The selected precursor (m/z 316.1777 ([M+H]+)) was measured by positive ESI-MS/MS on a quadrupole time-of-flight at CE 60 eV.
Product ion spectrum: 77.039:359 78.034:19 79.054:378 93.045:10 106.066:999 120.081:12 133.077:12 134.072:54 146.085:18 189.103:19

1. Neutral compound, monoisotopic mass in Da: 315.1695
2. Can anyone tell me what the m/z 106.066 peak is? C7H8N+
3. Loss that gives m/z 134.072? C9H14N2O2
4. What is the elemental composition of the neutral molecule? C16H21N5O2
5. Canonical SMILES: COC1CC(c2nc(C)n[nH]2)N(C(=O)c2cc(C)c(C)cn2)C1
